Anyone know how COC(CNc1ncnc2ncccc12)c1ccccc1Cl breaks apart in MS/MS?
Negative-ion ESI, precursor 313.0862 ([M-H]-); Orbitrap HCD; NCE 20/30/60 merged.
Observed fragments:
short: [145.0512 [C7H5N4-]	118.0404]
medium: [281.0590 [C15H10ClN4-]]
tall: [313.0852 [C16H14ClN4O-]	158.0590 [C8H6N4-]]
